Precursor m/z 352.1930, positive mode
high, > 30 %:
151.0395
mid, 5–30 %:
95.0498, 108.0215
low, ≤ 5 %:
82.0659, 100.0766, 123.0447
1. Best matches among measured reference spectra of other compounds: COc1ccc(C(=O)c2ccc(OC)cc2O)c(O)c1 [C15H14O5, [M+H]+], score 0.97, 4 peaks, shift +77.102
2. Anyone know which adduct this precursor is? [M+H]+
3. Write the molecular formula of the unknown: C19H26FNO4
4. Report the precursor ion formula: C19H27FNO4+
5. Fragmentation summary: 151.0395 C8H7O3+; 82.0659 C5H8N+
6. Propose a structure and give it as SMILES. C(=O)(c1ccc(OC)cc1OC1CCCCC1)N1CCC(F)(CO)C1
7. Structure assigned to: {1-[2-(cyclohexyloxy)-4-methoxybenzoyl]-3-fluoropyrrolidin-3-yl}methanol
8. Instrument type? Bruker timsTOF Pro 2
9. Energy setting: 60 eV
10. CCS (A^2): 187.8
